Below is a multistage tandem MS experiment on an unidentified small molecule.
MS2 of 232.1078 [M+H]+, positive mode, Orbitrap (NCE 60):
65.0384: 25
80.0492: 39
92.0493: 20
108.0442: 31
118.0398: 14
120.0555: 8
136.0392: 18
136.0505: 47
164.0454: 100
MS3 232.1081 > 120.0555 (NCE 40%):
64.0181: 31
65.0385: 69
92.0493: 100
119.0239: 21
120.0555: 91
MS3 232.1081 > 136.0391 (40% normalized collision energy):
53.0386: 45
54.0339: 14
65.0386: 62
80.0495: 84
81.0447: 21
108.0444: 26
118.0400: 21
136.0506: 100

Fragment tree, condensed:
C12H14N3O2+ -(C6H8O2)-> C6H6N3+
- Which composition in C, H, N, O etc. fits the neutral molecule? C12H13N3O2
- Propose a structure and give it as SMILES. O=C(O)c1cnc2c(cnn2C2CCCC2)c1
